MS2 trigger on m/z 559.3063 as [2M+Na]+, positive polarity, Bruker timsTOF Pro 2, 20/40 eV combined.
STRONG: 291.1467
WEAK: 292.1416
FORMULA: C17H20N2O
